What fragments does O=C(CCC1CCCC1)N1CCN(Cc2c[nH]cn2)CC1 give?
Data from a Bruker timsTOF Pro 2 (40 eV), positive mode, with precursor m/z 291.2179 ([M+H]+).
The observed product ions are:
79.054	7
81.045	100
87.092	98
92.063	6
107.088	3
167.129	20
168.138	17
194.155	3
Collision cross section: 181.9
